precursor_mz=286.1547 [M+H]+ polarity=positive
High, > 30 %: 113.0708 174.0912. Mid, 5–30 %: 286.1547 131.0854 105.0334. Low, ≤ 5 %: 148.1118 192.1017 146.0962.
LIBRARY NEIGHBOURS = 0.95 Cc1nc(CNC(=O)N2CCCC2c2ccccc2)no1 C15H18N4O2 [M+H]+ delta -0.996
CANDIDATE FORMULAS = C16H19N3O2 (-1.1 ppm), C7H21FN7O2P (-1.5 ppm), C9H19N9S (-3.5 ppm), C11H22F3N3S (-4.3 ppm); 11 CHNOPSFCl formulas within 5 ppm
FORMULA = C16H19N3O2
RDBE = 9
SMILES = Cc1cc(CNC(=O)N2CCCC2c2ccccc2)no1
INSTRUMENT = Orbitrap ID-X
COLLISION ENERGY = NCE 15%
